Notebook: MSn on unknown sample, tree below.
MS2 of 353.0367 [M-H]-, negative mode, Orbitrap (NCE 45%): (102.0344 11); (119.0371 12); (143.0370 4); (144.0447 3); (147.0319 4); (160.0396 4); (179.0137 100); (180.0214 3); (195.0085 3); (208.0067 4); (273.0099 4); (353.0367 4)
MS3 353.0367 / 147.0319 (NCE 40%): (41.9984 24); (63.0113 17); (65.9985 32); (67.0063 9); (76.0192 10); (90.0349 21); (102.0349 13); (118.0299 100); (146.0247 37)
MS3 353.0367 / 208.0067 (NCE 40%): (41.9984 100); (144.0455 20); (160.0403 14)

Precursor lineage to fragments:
C15H14ClN2O4S-, minus C6H8ClNO gives C9H6NO3S-
FORMULA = C15H15ClN2O4S
SMILES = CN(Cc1ccco1)S(=O)(=O)c1cc2c(cc1Cl)CCC(=O)N2
